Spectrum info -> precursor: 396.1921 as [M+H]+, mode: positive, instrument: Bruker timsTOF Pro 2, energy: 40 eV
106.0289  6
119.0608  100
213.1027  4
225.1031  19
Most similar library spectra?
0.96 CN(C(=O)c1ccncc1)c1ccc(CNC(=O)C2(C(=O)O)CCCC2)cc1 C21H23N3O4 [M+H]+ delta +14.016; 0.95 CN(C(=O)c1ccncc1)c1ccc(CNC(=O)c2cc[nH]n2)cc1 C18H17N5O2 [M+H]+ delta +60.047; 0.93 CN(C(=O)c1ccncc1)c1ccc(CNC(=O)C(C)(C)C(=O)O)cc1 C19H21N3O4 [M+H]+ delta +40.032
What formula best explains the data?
C22H25N3O4
Common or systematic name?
4-({[4-(N-methylpyridine-4-amido)phenyl]methyl}carbamoyl)cyclohexane-1-carboxylic acid
Report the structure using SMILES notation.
CN(C(=O)c1ccncc1)c1ccc(CNC(=O)C2CCC(C(=O)O)CC2)cc1
